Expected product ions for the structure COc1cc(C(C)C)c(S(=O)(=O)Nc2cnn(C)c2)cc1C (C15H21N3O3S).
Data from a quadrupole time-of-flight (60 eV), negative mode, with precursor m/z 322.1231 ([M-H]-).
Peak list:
(106.042 14) (125.007 7) (131.050 12) (132.044 4) (133.066 65) (145.052 4) (146.074 11) (147.082 49) (148.053 8) (149.060 5) (158.061 18) (159.069 26) (160.077 13) (174.092 100) (186.079 3) (190.123 21)
Ion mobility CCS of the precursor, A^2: 177.9
